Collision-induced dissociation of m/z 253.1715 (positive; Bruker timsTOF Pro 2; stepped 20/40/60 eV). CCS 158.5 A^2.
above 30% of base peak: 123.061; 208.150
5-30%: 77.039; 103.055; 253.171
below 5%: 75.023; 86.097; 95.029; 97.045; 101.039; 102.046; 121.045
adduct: [M+H]+
fragments: 208.150 C13H19FN+; 123.061 C8H8F+; 103.055 C8H7+; 97.045 C6H6F+; 77.039 C6H5+
formula: C14H21FN2O
rdbe: 5
groups: amide; secondary amine; benzene ring; aryl fluoride
smiles: Cc1ccc(F)cc1CNC(C(N)=O)C(C)(C)C
